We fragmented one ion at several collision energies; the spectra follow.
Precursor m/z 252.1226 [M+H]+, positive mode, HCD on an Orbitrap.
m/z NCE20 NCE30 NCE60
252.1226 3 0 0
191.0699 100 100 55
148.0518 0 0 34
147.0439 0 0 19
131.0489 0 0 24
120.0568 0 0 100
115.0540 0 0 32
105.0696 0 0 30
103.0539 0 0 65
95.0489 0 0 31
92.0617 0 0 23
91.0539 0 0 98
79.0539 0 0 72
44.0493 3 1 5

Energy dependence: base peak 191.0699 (C11H11O3+) at low CE -> 120.0568 (C8H8O+) at high CE.
Fragments	191.0699 C11H11O3+; 148.0518 C9H8O2+; 147.0439 C9H7O2+; 131.0489 C9H7O+; 120.0568 C8H8O+; 115.0540 C9H7+; 105.0696 C8H9+; 103.0539 C8H7+
Formula	C13H17NO4
Class	Benzenoids > Benzene and substituted derivatives > Benzoic acids and derivatives
Name	Alibendol
Smiles	C=CCc1cc(OC)c(O)c(C(=O)NCCO)c1
